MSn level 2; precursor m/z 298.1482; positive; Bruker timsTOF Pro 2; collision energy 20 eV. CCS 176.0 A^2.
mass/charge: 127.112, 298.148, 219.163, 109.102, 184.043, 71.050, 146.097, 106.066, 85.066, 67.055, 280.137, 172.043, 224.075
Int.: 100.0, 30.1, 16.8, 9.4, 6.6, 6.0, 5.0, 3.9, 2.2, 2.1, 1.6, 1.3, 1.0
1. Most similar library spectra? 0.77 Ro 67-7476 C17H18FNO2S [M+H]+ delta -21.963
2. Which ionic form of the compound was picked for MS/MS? [M+H]+
3. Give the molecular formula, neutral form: C15H23NO3S
4. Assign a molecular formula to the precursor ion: C15H24NO3S+
5. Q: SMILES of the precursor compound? CS(=O)(=O)c1ccc(NCCCC2CCCCO2)cc1
6. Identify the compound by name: 4-methanesulfonyl-N-[3-(oxan-2-yl)propyl]aniline
